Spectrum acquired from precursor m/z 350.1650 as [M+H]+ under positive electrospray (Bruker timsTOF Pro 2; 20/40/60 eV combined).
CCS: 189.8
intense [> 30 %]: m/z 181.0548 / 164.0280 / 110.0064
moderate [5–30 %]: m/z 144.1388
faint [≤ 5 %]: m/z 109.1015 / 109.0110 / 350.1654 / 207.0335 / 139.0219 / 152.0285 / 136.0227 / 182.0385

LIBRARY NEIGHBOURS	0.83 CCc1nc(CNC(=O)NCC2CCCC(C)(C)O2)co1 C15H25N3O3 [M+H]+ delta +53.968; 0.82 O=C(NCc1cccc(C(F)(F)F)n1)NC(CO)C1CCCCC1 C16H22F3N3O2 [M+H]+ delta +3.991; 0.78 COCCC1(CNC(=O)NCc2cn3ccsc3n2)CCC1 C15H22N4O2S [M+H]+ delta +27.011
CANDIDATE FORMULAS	C16H23N5O2S (+1.4 ppm), C10H26Cl2FN7O (+5.0 ppm), C23H24ClN (-5.7 ppm); 52 CHNOPSFCl formulas within 10 ppm
FORMULA	C16H23N5O2S
FRAGMENTS	207.0335 C8H7N4OS+; 181.0548 C7H9N4S+; 164.0280 C7H6N3S+; 144.1388 C8H18NO+; 109.1015 C8H13+
NAME	1-(1-cyclohexyl-2-hydroxyethyl)-3-{[3-(thiophen-2-yl)-1H-1,2,4-triazol-5-yl]methyl}urea
SMILES	O=C(NCc1nc(-c2cccs2)n[nH]1)NC(CO)C1CCCCC1
